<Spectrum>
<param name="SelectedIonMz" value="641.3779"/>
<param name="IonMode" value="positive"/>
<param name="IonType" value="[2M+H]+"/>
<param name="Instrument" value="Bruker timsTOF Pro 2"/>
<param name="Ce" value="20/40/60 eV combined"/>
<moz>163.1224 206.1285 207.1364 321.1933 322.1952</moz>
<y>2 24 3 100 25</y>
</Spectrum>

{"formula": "C16H24N4O3", "rdbe": "7", "smiles": "Cn1cc(NC(=O)NC2CC(C(=O)O)C2)c(C2CCCCC2)n1", "name": "3-{[(3-cyclohexyl-1-methyl-1H-pyrazol-4-yl)carbamoyl]amino}cyclobutane-1-carboxylic acid"}
